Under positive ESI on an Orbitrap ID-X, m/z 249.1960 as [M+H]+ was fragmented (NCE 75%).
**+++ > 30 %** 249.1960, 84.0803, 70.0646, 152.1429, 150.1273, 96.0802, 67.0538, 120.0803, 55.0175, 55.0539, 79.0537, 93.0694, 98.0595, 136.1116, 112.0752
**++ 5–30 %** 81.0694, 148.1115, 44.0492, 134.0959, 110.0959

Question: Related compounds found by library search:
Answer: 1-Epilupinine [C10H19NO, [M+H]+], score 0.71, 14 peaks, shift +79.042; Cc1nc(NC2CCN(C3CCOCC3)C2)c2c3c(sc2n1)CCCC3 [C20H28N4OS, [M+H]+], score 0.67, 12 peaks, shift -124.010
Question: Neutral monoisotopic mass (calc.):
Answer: 248.1889
Question: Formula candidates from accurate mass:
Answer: C15H24N2O (-0.6 ppm)
Question: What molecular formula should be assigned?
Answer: C15H24N2O
Question: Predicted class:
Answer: Lupin alkaloids / Matrine alkaloids
Question: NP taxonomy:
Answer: Alkaloids > Lysine alkaloids
Question: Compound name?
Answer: Sophoridine
Question: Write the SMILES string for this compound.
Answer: C12CCCN3CCCC(C13)C1CCCC(=O)N1C2
Question: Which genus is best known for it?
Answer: Sophora
